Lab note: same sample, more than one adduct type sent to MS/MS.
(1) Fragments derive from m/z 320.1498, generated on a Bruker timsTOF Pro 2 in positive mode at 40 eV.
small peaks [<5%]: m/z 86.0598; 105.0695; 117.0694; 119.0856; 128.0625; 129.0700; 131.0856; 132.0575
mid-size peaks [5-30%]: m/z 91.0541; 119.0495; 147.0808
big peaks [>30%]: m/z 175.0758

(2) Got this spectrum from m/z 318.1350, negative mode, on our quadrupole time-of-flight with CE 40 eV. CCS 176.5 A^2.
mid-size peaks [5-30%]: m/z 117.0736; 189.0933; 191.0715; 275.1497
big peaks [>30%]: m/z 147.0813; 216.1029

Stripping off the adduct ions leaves 319.1425 from 320.1498 as [M+H]+; 319.1423 from 318.1350 as [M-H]-.
1. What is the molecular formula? C17H21NO5
2. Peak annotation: from the [M+H]+ precursor, 175.0758 C11H11O2+, 147.0808 C10H11O+, 119.0495 C8H7O+, 91.0541 C7H7+
3. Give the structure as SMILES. C(C(=O)O)C1COCCN1C(=O)c1cccc(C2CCOC2)c1
